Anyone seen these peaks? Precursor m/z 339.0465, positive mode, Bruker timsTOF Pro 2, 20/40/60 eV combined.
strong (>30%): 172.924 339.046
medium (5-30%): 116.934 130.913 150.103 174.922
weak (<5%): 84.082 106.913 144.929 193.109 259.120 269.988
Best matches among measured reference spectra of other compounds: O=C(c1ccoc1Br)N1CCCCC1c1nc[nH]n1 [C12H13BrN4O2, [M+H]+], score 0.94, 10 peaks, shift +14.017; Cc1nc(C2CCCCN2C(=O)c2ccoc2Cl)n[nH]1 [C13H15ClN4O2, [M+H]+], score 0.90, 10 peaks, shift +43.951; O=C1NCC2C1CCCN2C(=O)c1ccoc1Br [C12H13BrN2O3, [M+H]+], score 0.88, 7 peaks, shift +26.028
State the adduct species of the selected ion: [M+H]+
Neutral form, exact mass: 338.0378
Top-ranked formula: C13H15BrN4O2
Which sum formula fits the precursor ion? C13H16BrN4O2+
Which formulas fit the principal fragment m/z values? 172.924 C5H2BrO2+, 150.103 C8H12N3+, 116.934 C3H2Br+
Any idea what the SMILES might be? Cc1nc(C2CCCCN2C(=O)c2ccoc2Br)n[nH]1
